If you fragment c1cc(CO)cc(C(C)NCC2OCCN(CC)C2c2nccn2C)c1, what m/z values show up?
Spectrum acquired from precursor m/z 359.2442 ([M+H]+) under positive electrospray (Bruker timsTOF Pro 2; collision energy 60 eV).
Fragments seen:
strong (>30%): 85.052 105.070 [C8H9+] 114.092 [C6H12NO+] 117.070 [C9H9+] 135.081 [C9H11O+]
medium (5-30%): 79.054 [C6H7+] 84.081 [C5H10N+] 115.055 [C9H7+] 125.071 [C6H9N2O+] 126.092 [C7H12NO+]
CCS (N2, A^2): 184.6
